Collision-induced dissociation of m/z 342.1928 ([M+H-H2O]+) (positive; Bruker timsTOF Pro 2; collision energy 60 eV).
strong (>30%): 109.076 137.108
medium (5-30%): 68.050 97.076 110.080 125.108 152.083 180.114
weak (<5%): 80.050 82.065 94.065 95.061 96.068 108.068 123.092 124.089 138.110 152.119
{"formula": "C18H25N5O3", "name": "5-cyclopropyl-N-{[(2S,3S)-4-ethyl-3-(1-methyl-1H-pyrazol-5-yl)morpholin-2-yl]methyl}-1,2-oxazole-3-carboxamide", "smiles": "CCN1CCOC(CNC(=O)c2cc(C3CC3)on2)C1c1ccnn1C"}
